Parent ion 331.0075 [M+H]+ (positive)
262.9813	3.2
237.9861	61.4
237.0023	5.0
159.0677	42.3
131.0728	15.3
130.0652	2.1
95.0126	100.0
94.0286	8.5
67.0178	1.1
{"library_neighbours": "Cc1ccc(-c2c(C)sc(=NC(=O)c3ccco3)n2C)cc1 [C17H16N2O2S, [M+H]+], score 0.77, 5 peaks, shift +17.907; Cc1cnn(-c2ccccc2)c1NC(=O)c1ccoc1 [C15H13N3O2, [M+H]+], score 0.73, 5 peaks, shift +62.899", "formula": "C15H11BrN2O2", "fragments": "237.0023 C10H10BrN2+, 95.0126 C5H3O2+, 94.0286 C5H4NO+", "smiles": "Cc1cc(NC(=O)c2ccco2)c2cc(Br)ccc2n1", "instrument": "Orbitrap ID-X", "collision_energy": "60% (normalized)"}
